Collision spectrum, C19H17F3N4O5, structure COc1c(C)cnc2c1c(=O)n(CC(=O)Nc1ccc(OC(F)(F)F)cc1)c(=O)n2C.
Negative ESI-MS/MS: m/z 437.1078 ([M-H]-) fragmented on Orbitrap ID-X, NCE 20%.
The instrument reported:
mz:437.1070 int:70 C19H16F3N4O5-, mz:259.0326 int:6, mz:234.0874 int:100 C11H12N3O3-, mz:220.0718 int:7 C10H10N3O3-, mz:219.0642 int:2, mz:177.0661 int:3
